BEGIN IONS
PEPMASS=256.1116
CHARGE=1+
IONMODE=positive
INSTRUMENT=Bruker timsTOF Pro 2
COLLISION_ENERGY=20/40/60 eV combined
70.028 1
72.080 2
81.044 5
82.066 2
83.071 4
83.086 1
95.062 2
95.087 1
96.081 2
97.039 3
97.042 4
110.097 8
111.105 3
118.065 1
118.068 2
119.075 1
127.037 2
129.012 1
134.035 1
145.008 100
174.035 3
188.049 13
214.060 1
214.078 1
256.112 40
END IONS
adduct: [M+H-NH3]+
formula: C11H20N4O2S
groups: primary amine; sulfonamide; piperidine; pyrazole
smiles: c1nn(C)cc1S(=O)(=O)N1CCCC(C)C1CN
